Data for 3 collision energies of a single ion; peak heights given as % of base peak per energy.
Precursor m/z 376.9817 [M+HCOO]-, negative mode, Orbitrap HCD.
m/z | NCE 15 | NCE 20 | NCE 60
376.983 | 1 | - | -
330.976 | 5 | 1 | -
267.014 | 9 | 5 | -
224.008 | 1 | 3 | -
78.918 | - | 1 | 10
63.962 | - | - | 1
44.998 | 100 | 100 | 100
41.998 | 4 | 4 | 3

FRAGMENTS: 78.918 Br-
FORMULA: C11H13BrN2O3S
SMILES: NC(=O)CN1C(c2ccc(Br)cc2)CCS1(=O)=O
